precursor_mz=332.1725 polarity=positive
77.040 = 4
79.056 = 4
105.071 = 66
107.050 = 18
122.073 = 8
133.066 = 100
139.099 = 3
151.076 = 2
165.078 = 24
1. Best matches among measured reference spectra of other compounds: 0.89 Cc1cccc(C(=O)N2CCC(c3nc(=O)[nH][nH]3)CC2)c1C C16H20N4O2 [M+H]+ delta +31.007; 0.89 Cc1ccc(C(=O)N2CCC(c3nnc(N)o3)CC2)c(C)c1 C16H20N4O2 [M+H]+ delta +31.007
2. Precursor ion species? [M+H]+
3. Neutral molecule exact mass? 331.1644
4. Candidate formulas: C16H21N5O3 (+2.4 ppm), C15H26ClN3O3 (-3.2 ppm), C10H22N9O2P (+5.5 ppm); 36 CHNOPSFCl formulas within 10 ppm
5. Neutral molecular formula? C16H21N5O3
6. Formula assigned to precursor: C16H22N5O3+
7. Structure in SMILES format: O=C(NCc1ccccc1OCCO)NC1CCc2ncnn2C1
8. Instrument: Bruker timsTOF Pro 2
9. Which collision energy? 40 eV
10. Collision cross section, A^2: 173.4
